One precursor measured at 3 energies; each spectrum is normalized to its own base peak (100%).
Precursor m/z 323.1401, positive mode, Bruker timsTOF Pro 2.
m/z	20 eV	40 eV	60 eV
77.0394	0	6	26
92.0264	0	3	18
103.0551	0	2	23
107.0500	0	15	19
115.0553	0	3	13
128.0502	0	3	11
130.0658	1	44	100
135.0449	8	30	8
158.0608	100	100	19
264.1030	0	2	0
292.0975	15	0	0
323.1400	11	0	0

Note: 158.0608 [C10H8NO+] is the top peak at low CE, replaced by 130.0658 [C9H8N+] once the energy is high.
Determine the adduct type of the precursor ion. [M+H]+. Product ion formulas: 292.0975 C18H14NO3+; 158.0608 C10H8NO+; 135.0449 C8H7O2+; 130.0658 C9H8N+; 128.0502 C9H6N+; 107.0500 C7H7O+; 92.0264 C6H4O+; 77.0394 C6H5+. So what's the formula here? C19H18N2O3. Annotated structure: c1ccc(C(=O)N(C)Cc2cc3ccccc3[nH]c2=O)cc1OC.
